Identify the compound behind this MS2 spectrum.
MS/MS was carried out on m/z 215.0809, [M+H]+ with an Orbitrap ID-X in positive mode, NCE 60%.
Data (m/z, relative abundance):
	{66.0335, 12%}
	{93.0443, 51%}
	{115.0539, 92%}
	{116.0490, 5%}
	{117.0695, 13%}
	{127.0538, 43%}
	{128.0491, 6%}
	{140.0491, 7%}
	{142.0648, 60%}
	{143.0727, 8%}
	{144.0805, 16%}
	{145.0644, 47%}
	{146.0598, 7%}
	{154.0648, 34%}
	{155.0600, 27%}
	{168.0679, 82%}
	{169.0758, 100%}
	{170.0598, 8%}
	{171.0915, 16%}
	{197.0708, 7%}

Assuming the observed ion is [M+H]+, M is 215.0809 - 1.0073 = 214.0736 Da.
Within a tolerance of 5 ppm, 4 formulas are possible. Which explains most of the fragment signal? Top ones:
C9H14ClF3 +0.1 ppm, 0%
C7H11ClN6 +1.2 ppm, 18%
C12H10N2O2 -2.8 ppm, 100%
Peak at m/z 169.0758: consistent with C11H9N2+ from C12H10N2O2, impossible for C7H11ClN6.
Scoring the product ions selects C12H10N2O2 (mass error -2.8 ppm, RDBE 9).
Consistent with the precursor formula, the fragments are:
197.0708 C12H9N2O+, loss of water (H2O)
171.0915 C11H11N2+, loss of carbon dioxide (CO2)
170.0598 C11H8NO+, loss of CH3NO
169.0758 C11H9N2+, loss of formic acid (or H2O + CO) (CH2O2)
168.0679 C11H8N2+, loss of CH3O2
154.0648 C11H8N+, loss of CH3NO2
93.0443 C5H5N2+, loss of C7H6O2
Give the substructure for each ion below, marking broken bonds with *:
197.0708 *C(=O)c1ccnc(-c2ccccc2)c1N
171.0915 *c1ccnc(-c2ccccc2)c1N
169.0758 *c1ccnc(-c2ccccc2)c1N
168.0679 *c1ccnc(-c2ccccc2)c1N
Formula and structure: C12H10N2O2; Nc1c(C(=O)O)ccnc1-c1ccccc1
